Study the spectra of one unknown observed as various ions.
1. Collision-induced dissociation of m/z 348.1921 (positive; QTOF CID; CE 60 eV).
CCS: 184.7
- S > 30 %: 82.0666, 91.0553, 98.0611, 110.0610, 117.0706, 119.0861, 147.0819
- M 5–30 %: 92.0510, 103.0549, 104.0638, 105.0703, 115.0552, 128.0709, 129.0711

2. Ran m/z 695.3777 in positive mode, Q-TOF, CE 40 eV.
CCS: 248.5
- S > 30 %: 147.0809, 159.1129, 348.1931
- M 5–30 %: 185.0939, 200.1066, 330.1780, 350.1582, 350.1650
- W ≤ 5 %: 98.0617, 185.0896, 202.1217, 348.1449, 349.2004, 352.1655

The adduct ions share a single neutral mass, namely 347.1848 from 348.1921 as [M+H]+; 347.1852 from 695.3777 as [2M+H]+.
Candidate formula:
C18H25N3O4
Which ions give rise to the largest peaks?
from the [M+H]+ precursor, 119.0861 C9H11+; 117.0706 C9H9+; 110.0610 C6H8NO+; 91.0553 C7H7+; 82.0666 C5H8N+
Report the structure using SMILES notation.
CNC(=O)CC1CN(C(=O)NCc2ccc3c(c2)CCOC3)CC1O
